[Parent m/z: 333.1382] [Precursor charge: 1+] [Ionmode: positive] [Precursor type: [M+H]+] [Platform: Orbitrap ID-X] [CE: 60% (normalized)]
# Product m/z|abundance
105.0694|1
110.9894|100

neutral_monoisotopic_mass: 332.1307. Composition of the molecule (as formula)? C16H20N4O2S. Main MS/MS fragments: 110.9894 C5H3OS+. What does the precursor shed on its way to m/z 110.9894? C11H18N4O. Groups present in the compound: amide; piperidine; thiophene. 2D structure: Cn1nc(C2CCN(C(=O)c3cccs3)CC2)n(C2CC2)c1=O.
